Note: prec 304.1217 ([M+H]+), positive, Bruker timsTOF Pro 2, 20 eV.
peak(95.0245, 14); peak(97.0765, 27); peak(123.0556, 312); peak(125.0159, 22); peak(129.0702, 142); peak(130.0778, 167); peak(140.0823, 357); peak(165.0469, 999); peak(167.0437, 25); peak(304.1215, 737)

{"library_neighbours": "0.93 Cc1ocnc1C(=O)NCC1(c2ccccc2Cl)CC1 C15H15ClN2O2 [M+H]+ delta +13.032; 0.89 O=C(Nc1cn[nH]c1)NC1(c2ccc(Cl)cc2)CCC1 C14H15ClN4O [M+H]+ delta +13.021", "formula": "C16H18ClN3O", "diagnostic_ions": "125.0159 = chlorobenzyl", "smiles": "CCn1cc(C(=O)NC2CC(c3ccccc3Cl)C2)cn1"}
